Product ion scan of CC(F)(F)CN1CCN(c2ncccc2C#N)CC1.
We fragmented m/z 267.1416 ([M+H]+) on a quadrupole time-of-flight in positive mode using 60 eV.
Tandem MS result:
```
ion at 103.0291, 100 "C6H3N2+";
ion at 78.0341, 44 "C5H4N+";
ion at 120.0561, 36 "C6H6N3+";
ion at 146.0716, 32 "C8H8N3+";
ion at 119.0611, 27 "C7H7N2+";
ion at 105.0448, 26 "C6H5N2+";
ion at 76.0180, 21 "C5H2N+";
ion at 92.0495, 16;
ion at 144.0560, 12 "C8H6N3+";
ion at 129.0452, 11 "C8H5N2+";
ion at 82.0653, 11 "C5H8N+";
ion at 118.0529, 8 "C7H6N2+"
```
CCS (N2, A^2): 158.7
